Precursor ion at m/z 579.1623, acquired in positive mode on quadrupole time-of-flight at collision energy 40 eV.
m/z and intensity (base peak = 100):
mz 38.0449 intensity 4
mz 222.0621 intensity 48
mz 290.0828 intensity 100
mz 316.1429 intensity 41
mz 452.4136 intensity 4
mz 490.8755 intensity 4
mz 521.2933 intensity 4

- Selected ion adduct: [2M+H]+
- Monoisotopic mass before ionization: 289.0773
- Suggest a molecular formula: C15H15NO3S
